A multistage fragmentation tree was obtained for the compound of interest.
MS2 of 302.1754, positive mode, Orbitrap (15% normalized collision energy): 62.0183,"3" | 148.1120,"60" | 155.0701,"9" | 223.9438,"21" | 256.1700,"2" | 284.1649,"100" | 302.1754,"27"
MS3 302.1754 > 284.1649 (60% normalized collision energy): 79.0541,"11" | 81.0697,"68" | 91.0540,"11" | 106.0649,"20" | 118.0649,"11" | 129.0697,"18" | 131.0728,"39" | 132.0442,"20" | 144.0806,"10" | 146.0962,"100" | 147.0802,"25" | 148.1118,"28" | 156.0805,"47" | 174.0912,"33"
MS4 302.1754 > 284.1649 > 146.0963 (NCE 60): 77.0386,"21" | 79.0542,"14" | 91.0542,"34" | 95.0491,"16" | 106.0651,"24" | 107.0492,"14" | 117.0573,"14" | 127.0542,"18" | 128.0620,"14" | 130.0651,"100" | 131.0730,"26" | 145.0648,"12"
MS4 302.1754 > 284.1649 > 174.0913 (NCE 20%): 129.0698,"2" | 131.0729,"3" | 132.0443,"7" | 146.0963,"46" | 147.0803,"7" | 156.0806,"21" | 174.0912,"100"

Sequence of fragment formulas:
C18H24NO3+ -(H2O)-> C18H22NO2+ -(C8H10O2)-> C10H12N+
C18H24NO3+ -(H2O)-> C18H22NO2+ -(C7H10O)-> C11H12NO+
Which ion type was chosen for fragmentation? [M+H]+. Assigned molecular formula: C18H23NO3. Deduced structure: O=C(O)C1CCCCC1C(=O)Nc1cccc2c1CCCC2. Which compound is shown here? 2-(5,6,7,8-tetrahydronaphthalen-1-ylcarbamoyl)cyclohexanecarboxylic acid.
